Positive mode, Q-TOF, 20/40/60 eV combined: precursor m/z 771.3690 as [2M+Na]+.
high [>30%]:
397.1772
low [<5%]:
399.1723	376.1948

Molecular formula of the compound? C18H26N6OS.
